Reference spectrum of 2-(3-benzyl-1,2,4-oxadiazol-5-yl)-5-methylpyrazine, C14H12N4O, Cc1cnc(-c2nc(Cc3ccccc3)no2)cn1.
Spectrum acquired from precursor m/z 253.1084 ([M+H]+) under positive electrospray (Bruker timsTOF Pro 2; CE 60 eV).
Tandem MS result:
low, 0-5%: 66.0351, 93.0453 [C5H5N2+], 104.0497, 131.0602 [C8H7N2+]
mid, 5-30%: 65.0392, 89.0387 [C7H5+]
high, 30-100%: 91.0547 [C7H7+]
